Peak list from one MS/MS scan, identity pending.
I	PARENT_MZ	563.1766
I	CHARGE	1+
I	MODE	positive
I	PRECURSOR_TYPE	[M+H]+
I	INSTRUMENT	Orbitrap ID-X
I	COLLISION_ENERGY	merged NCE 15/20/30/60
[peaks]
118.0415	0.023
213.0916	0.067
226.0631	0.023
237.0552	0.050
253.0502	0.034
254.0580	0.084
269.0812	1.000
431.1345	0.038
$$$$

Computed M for [M+H]+: 563.1766 - 1.0073 = 562.1693
348 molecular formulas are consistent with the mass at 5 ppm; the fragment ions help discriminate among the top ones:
C31H31ClN2O4S 0.0 ppm, 100%
C23H27ClN8O7 +0.4 ppm, 100%
C27H30O13 +1.2 ppm, 100%
Result: C27H30O13 (+1.2 ppm, RDBE 13). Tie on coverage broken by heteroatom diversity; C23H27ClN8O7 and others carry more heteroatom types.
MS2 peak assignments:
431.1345 C22H23O9+, loss of an anhydropentose (C5H8O4)
269.0812 C16H13O4+, loss of C11H18O9
254.0580 C15H10O4+, loss of C12H21O9
253.0502 C15H9O4+, loss of C12H22O9
237.0552 C15H9O3+, loss of C12H22O10
Fragment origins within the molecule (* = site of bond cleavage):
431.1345 *OC1C(Oc2ccc3c(=O)c(-c4ccc(OC)cc4)coc3c2)OC(CO)C(O)C1O
269.0812 *Oc1ccc2c(=O)c(-c3ccc(OC)cc3)coc2c1
254.0580 *Oc1ccc(-c2coc3cc(O*)ccc3c2=O)cc1
253.0502 *Oc1ccc(-c2coc3cc(O*)ccc3c2=O)cc1
The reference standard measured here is Glycyroside, C27H30O13, COc1ccc(-c2coc3cc(OC4OC(CO)C(O)C(O)C4OC4OCC(O)(CO)C4O)ccc3c2=O)cc1.
NPClassifier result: Shikimates and Phenylpropanoids > Isoflavonoids
